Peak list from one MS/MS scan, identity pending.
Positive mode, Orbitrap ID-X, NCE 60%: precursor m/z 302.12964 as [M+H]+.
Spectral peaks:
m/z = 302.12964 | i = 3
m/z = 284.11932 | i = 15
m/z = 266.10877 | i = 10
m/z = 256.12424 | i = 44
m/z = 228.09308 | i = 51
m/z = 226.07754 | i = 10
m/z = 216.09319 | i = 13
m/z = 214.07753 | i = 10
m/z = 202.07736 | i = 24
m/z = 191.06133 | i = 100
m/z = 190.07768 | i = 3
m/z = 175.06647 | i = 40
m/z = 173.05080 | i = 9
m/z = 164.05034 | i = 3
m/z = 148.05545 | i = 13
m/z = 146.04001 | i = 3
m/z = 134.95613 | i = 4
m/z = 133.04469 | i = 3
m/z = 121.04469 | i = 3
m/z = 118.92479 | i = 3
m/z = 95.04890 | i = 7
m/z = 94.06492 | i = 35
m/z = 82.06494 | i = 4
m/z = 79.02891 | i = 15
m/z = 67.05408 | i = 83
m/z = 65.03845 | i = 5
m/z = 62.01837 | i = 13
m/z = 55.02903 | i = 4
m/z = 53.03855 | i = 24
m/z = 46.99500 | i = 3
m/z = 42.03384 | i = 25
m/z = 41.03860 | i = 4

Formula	C16H16FN3O2
Smiles	c1cc(F)ccc1-c1ccc(N2CCCC(C(=O)O)C2)nn1
